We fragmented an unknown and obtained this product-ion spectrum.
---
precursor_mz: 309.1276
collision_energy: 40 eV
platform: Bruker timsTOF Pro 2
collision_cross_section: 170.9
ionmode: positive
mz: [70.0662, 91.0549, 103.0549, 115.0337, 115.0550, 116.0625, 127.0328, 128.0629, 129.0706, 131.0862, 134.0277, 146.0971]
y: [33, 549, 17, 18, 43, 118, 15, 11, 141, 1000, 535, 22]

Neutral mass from [M+H]+: 309.1276 - 1.0073 = 308.1203 Da.
Of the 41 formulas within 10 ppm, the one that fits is C15H20N2O3S (+2.8 ppm, RDBE 7).
Fragment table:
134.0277 C4H8NO2S+, loss of C11H13NO
131.0862 C10H11+, loss of C5H10N2O3S
129.0706 C10H9+, loss of C5H12N2O3S
116.0625 C9H8+, loss of C6H13N2O3S
115.0550 C9H7+, loss of C6H14N2O3S
91.0549 C7H7+, loss of C8H14N2O3S; benzyl/tropylium
70.0662 C4H8N+, loss of C11H13NO3S
Formula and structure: C15H20N2O3S; CCC1c2ccccc2CN1C(=O)CN1CCCS1(=O)=O
